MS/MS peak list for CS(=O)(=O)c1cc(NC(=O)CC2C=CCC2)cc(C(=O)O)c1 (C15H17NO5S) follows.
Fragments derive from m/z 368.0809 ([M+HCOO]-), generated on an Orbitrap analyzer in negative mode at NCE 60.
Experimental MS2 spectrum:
strong (>30%): 78.985 [CH3O2S-]
medium (5-30%): 61.988 63.962 [O2S-] 198.092 [C13H12NO-]
